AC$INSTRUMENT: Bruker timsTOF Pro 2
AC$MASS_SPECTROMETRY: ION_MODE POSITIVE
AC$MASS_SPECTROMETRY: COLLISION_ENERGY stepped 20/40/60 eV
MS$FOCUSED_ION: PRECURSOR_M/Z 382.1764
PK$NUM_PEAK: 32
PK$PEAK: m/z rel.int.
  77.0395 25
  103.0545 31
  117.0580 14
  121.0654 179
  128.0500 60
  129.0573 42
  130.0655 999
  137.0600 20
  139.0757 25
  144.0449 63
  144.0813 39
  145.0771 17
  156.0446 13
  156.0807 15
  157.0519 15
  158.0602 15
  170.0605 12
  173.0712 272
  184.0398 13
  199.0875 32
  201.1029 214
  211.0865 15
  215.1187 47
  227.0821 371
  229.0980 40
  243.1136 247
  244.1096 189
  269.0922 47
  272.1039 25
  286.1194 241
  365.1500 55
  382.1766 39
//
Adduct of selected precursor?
[M+H]+
Neutral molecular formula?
C21H23N3O4
What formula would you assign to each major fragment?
286.1194 C15H16N3O3+; 244.1096 C13H14N3O2+; 243.1136 C14H15N2O2+; 227.0821 C13H11N2O2+; 201.1029 C12H13N2O+; 173.0712 C10H9N2O+; 130.0655 C9H8N+; 121.0654 C8H9O+
Equivalents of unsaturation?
12
Q: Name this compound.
1-{2-[3-(5-ethylfuran-2-yl)morpholin-4-yl]-2-oxoethyl}-1H-indole-3-carboxamide
Inferred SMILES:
CCc1ccc(C2COCCN2C(=O)Cn2cc(C(N)=O)c3ccccc32)o1
